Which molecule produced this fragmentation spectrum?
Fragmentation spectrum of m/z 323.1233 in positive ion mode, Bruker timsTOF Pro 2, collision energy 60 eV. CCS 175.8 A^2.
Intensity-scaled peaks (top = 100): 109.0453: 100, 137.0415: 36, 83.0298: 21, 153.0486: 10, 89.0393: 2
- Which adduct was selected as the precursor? [M+H]+
- Formula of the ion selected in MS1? C16H20FN2O2S+
- Seeing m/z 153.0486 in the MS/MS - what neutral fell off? C9H11FO2
- Structurally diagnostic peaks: 109.0453 = fluorobenzyl
- Identify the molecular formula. C16H19FN2O2S
- What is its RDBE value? 8
- Please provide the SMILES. COC(C)c1nc(CN(C)C(=O)c2ccc(F)c(C)c2)cs1
